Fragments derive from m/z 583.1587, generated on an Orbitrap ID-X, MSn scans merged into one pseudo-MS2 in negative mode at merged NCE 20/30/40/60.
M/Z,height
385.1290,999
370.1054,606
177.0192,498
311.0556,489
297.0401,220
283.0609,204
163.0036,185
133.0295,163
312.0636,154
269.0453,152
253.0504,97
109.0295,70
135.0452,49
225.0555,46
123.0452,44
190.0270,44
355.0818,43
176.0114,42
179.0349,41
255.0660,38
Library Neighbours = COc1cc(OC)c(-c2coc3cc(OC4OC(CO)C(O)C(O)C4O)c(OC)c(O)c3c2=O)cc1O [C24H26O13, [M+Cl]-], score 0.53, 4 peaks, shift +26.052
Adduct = [M+Cl]-
Neutral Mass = 548.1894
Formula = C27H32O12
Name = Maohuoside A
Smiles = COc1ccc(-c2oc3c(CCC(C)(C)O)c(OC4OC(CO)C(O)C(O)C4O)cc(O)c3c(=O)c2O)cc1
